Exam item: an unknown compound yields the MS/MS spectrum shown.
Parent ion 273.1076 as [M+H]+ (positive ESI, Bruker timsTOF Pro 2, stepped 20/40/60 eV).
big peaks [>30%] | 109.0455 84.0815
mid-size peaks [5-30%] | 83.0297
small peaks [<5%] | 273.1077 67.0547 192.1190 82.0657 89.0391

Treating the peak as [M+H]+ leaves a neutral of 273.1076 - 1.0073 = 272.1003 Da.
Note: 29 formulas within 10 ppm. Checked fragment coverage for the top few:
C9H18F2N2O3S -1.1 ppm, 99%
C7H12F4N6O -2.0 ppm, 98%
C10H11F3N6 +2.2 ppm, 99%
C12H17FN2O2S +3.1 ppm, 100%
C9H15F3N2O4 +7.1 ppm, 99%
Note: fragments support C12H17FN2O2S best. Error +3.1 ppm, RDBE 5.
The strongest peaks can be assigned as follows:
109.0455 C7H6F+, loss of C5H12N2O2S; fluorobenzyl
84.0815 C5H10N+, loss of C7H8FNO2S
Cleaved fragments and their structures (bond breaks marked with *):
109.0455 *Cc1ccccc1F
84.0815 *C(CN)C1CC1
Correct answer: NCC(NS(=O)(=O)Cc1ccccc1F)C1CC1 with formula C12H17FN2O2S
